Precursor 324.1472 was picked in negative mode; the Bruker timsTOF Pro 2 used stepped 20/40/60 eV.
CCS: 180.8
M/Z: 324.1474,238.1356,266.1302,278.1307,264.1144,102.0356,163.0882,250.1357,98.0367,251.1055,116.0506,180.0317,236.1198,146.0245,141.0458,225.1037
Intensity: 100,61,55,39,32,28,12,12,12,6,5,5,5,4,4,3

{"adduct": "[M-H]-", "neutral_mass": "325.1539", "formula": "C17H19N5O2", "smiles": "N#Cc1cccc(C(=O)NC2CCCCC2n2cc(CO)nn2)c1", "name": "3-cyano-N-[(1S,2R)-2-[4-(hydroxymethyl)-1H-1,2,3-triazol-1-yl]cyclohexyl]benzamide"}
